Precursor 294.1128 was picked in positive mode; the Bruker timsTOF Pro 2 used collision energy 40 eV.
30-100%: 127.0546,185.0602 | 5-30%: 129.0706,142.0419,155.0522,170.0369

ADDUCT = [M+H]+
FORMULA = C18H15NO3
SMILES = COc1cc2ccccc2cc1C(=O)OCc1ccccn1
